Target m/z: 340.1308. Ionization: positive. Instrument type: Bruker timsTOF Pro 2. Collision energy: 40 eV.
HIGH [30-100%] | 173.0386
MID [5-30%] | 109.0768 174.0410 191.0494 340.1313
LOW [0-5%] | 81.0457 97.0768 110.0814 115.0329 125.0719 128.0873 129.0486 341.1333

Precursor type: [M+H]+. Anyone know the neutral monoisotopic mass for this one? 339.1228. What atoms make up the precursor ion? C13H21F3N3O2S+. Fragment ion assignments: 173.0386 C6H9N2O2S+, 129.0486 C5H9N2S+. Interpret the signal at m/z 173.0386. C6H9N2O2S+. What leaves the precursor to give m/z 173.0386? C7H12F3N. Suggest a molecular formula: C13H20F3N3O2S. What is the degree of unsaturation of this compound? 4. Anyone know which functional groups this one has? sulfonamide; pyrrolidine; imidazole; trifluoromethyl. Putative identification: 4-{[2,2-dimethyl-3-(trifluoromethyl)pyrrolidin-1-yl]sulfonyl}-1-ethyl-2-methyl-1H-imidazole. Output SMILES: CCn1cc(S(=O)(=O)N2CCC(C(F)(F)F)C2(C)C)nc1C.
